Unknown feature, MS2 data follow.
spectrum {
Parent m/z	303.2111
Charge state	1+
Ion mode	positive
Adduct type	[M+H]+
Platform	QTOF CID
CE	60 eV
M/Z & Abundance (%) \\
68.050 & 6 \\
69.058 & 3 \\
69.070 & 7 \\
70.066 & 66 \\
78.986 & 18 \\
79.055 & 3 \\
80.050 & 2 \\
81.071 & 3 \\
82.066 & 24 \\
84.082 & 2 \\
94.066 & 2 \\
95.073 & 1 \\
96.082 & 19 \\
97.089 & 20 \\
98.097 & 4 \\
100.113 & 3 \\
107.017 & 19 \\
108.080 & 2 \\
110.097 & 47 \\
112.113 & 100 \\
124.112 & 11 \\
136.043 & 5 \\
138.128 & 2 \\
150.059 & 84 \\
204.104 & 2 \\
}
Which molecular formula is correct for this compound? C15H30N2O2S. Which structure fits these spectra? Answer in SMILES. CC1CCN(CC2CCCN(CCS(C)(=O)=O)C2)CC1. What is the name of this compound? 1-{[1-(2-methanesulfonylethyl)piperidin-3-yl]methyl}-4-methylpiperidine.
